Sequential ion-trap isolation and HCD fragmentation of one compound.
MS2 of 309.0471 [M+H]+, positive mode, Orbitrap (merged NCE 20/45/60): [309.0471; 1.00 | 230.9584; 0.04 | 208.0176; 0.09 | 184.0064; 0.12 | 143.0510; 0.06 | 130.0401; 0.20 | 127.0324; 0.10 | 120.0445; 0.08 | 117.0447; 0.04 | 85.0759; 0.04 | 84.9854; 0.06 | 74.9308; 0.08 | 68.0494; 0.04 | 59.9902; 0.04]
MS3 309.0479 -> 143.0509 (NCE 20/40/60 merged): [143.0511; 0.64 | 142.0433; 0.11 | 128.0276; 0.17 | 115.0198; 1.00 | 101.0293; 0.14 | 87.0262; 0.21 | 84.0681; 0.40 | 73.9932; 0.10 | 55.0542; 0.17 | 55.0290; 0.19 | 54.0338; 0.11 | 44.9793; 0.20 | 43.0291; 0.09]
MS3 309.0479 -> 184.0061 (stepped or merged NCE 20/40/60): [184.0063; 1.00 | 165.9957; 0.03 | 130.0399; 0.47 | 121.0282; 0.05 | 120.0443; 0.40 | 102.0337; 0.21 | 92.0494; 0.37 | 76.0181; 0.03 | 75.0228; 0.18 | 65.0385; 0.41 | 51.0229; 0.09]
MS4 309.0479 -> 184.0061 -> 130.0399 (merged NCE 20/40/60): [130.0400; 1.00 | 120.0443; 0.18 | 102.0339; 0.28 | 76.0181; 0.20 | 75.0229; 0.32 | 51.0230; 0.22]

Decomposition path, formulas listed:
C12H13N4O2S2+ -(C7H4NO2S)-> C5H9N3S+
1. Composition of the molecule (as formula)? C12H12N4O2S2
2. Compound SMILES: CCCc1nnc(NC2=NS(=O)(=O)c3ccccc32)s1
